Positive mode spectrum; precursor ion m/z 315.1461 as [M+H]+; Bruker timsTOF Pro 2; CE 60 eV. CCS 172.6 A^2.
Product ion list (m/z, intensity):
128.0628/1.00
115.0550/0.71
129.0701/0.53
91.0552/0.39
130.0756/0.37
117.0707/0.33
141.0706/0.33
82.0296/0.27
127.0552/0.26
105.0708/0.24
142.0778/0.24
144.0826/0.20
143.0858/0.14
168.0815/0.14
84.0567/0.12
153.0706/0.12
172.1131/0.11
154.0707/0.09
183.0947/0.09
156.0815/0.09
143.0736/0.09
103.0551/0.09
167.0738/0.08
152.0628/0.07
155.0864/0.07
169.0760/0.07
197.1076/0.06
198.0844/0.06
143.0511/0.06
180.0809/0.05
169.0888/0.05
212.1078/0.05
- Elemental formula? C16H18N4O3
- Identify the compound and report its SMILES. C1Cc2ccc(C(=O)O)cc2C(CNC(=O)c2cnnn2C)C1
